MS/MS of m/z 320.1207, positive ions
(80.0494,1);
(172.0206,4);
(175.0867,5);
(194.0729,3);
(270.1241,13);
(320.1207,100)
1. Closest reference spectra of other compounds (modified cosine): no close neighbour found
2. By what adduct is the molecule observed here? [M+H]+
3. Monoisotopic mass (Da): 319.1132
4. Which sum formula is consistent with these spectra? C16H15F2N3O2
5. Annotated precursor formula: C16H16F2N3O2+
6. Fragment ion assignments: 270.1241 C15H16N3O2+, 175.0867 C10H11N2O+, 172.0206 C7H4F2NO2+
7. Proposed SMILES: O=C(c1ccc(OC(F)F)nc1)N1CCCC1c1ccncc1
8. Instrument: Orbitrap ID-X
9. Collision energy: 20% (normalized)
